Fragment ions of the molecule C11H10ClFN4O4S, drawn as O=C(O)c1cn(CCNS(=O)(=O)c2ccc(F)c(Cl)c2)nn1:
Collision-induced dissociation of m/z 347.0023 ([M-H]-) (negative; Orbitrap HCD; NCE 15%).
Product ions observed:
LARGE, >30% at m/z 303.0118 [C10H9ClFN4O2S-].
MEDIUM, 5-30% at m/z 68.0249 [C2H2N3-]; 112.0148 [C3H2N3O2-]; 175.0671; 192.9526; 347.0020 [C11H9ClFN4O4S-].
SMALL, <5% at m/z 64.9698 [HO2S-]; 91.9808 [CH2NO2S-]; 147.0228; 148.0562; 207.9634; 233.9792 [C8H6ClFNO2S-].
